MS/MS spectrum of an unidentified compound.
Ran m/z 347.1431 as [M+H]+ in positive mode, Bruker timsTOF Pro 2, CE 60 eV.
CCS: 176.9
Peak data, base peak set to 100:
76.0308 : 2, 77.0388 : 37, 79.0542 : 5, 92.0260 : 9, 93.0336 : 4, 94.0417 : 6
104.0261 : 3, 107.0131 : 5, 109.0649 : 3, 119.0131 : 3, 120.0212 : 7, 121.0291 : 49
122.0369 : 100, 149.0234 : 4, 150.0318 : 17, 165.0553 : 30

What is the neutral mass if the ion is [M+H]+? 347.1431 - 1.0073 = 346.1358 Da.
Formula: C18H22N2O3S, +2.1 ppm, RDBE 9 (one of 79 candidates at 10 ppm).
Proposed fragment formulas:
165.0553 C9H9O3+, loss of C9H14N2S
149.0234 C8H5O3+, loss of C10H18N2S
122.0369 C7H6O2+, loss of C11H17N2OS
121.0291 C7H5O2+, loss of C11H18N2OS
120.0212 C7H4O2+, loss of C11H19N2OS
94.0417 C6H6O+, loss of C12H17N2O2S
92.0260 C6H4O+, loss of C12H19N2O2S
79.0542 C6H7+, loss of C12H16N2O3S
77.0388 C6H5+, loss of C12H18N2O3S; phenyl
Annotated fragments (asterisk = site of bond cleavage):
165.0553 *C(=O)c1cccc(OC)c1OC
Formula C18H22N2O3S - structure COc1cccc(C(=O)N2CCC(c3nc(C)cs3)CC2)c1OC.
